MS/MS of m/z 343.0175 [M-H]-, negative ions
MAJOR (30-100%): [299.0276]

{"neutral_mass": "344.0249", "formula": "C11H12N4O5S2", "rdbe": "8", "smiles": "Cc1cc(S(=O)(=O)Nc2cnn(CC(N)=O)c2)sc1C(=O)O", "instrument": "Orbitrap ID-X", "collision_energy": "NCE 15%"}
